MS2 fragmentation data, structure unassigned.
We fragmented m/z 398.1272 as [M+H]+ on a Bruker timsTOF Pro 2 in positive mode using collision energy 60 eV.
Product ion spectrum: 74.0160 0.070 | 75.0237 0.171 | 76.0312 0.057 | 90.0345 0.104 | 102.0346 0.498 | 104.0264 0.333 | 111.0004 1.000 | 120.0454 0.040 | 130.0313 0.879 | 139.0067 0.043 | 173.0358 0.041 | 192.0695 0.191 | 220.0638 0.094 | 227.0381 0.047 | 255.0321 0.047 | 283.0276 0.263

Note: [M+H]+ assumed; M = 398.1272 - 1.0073 = 397.1199 Da.
Elemental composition C21H20ClN3O3 (+1.5 ppm, RDBE 13), picked from 155 formulas within 10 ppm.
Major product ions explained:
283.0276 C15H8ClN2O2+, loss of C6H13NO
130.0313 C8H4NO+, loss of C13H17ClN2O2
111.0004 C6H4Cl+, loss of C15H17N3O3
102.0346 C7H4N+, loss of C14H17ClN2O3
90.0345 C6H4N+, loss of C15H17ClN2O3
75.0237 C6H3+, loss of C15H18ClN3O3
74.0160 C6H2+, loss of C15H19ClN3O3
ID: CC1(O)CCCN(C(=O)c2ccccc2-c2nc(-c3cccc(Cl)c3)no2)C1  FORMULA: C21H20ClN3O3
